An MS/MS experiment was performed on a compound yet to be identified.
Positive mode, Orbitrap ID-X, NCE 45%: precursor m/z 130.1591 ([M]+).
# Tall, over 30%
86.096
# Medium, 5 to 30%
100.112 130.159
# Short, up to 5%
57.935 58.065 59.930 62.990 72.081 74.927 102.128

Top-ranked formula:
C8H20N+
Identify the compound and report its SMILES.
CC[N+](CC)(CC)CC
Name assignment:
Tetraethylammonium
Literature-reported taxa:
Allium sativum
